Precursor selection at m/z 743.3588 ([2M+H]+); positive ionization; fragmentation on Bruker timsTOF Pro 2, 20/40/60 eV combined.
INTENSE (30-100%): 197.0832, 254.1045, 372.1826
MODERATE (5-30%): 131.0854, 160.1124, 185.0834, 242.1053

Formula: C22H21N5O
Which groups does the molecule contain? amide; tertiary amine; nitrile; benzene ring; pyrazole
Tentative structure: N#Cc1cnn(-c2ccccc2)c1NC(=O)CN1CCC1Cc1ccccc1
